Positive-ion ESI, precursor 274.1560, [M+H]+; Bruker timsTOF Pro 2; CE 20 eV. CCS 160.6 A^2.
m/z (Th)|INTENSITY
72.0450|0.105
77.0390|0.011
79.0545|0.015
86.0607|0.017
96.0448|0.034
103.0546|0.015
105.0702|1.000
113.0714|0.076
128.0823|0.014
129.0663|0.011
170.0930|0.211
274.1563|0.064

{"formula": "C15H19N3O2", "smiles": "c1cccc(C(C)N(C)C(=O)Nc2c(C)noc2C)c1"}
